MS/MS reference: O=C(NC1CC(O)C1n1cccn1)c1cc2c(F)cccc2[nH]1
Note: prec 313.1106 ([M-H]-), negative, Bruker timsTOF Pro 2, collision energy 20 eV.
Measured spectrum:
203.062 1.00 C11H8FN2O-; 177.047 0.59 C9H6FN2O-; 313.111 0.58 C16H14FN4O2-; 295.100 0.32 C16H12FN4O-; 134.041 0.09 C8H5FN-; 269.085 0.08 C14H10FN4O-; 227.063 0.05 C13H8FN2O-
Ion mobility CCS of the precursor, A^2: 173.8
